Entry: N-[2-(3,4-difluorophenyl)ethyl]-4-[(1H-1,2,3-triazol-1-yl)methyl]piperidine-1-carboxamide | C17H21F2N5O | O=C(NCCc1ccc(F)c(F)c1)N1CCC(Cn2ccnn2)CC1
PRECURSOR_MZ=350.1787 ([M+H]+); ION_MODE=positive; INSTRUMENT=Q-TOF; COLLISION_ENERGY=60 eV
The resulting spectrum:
(69.070 5%) (70.040 6%)
(77.039 5%) (79.054 16%)
(81.070 12%) (82.066 5%)
(85.040 3%) (94.065 4%)
(95.024 6%) (96.081 6%)
(97.040 89%) (98.097 100%)
(101.039 6%) (111.056 3%)
(141.052 6%) (165.102 4%)
